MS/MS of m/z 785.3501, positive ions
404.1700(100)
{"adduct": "[2M+Na]+", "neutral_mass": "381.1801", "formula": "C20H23N5O3", "fragments": "404.1700 C20H23N5NaO3+", "rdbe": "12", "instrument": "Bruker timsTOF Pro 2", "collision_energy": "40 eV", "ccs": "259.6"}
